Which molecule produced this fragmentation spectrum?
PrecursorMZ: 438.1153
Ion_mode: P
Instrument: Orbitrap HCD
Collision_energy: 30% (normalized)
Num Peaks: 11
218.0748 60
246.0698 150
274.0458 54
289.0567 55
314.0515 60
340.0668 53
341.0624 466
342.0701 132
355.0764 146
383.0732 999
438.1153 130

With [M+H]+ as the ion type, we get M = 438.1153 - 1.0073 = 437.1080.
Formula: C22H20ClN5OS, +0.7 ppm, RDBE 15 (one of 120 candidates at 5 ppm).
Explaining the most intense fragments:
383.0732 C19H16ClN4OS+, loss of C3H5N
355.0764 C18H16ClN4S+, loss of C4H5NO
341.0624 C17H14ClN4S+, loss of C5H7NO
246.0698 C12H12N3OS+, loss of C10H9ClN2
218.0748 C11H12N3S+, loss of C11H9ClN2O
Observed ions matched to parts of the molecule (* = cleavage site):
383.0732 *C(=O)CC1N=C(c2ccc(Cl)cc2)c2c(sc(C)c2C)-n2c(C)nnc21
355.0764 *CC1N=C(c2ccc(Cl)cc2)c2c(sc(C)c2C)-n2c(C)nnc21
341.0624 *C1N=C(c2ccc(Cl)cc2)c2c(sc(C)c2C)-n2c(C)nnc21
These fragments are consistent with (+)-JQ1 PA, C22H20ClN5OS (C#CCNC(=O)CC1N=C(c2ccc(Cl)cc2)c2c(sc(C)c2C)-n2c(C)nnc21).
